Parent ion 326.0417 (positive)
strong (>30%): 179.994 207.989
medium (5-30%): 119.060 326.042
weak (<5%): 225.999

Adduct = [M+H]+
Formula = C16H11N3OS2
Smiles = c1ccc(-c2noc(Cc3nc(-c4cccs4)cs3)n2)cc1
Instrument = Orbitrap ID-X
Collision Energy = NCE 20
